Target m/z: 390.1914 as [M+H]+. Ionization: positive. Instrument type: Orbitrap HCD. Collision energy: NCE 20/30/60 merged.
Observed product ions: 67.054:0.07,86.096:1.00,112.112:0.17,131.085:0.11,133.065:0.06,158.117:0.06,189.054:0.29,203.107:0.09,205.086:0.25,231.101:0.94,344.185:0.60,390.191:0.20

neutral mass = 389.1838
candidate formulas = C21H27NO6 (+0.7 ppm), C16H28ClN5O4 (+2.9 ppm), C14H24FN7O5 (+4.7 ppm); 36 CHNOPSFCl formulas within 5 ppm
formula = C21H27NO6
fragments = 344.185 C20H26NO4+, 231.101 C14H15O3+, 205.086 C12H13O3+, 189.054 C11H9O3+, 86.096 C5H12N+
class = Organic acids and derivatives / Carboxylic acids and derivatives
smiles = CCCc1cc(=O)oc2cc(OC(C)C(=O)NC(CC(C)C)C(=O)O)ccc12
